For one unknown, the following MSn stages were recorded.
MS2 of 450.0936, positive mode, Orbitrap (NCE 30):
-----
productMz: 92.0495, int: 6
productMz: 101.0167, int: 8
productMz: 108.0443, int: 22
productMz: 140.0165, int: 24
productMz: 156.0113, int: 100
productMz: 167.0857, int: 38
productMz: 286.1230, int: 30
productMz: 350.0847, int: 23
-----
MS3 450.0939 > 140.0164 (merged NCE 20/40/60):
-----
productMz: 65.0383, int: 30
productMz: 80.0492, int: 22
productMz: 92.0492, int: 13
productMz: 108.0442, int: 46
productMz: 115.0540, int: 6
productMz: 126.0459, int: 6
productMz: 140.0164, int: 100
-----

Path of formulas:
C23H20N3O3S2+ -(C17H14N2O2S)-> C6H6NOS+
adduct: [M+H]+
formula: C23H19N3O3S2
smiles: O=S(=O)(Nc1nccs1)c1ccc(NC(=O)C(c2ccccc2)c2ccccc2)cc1
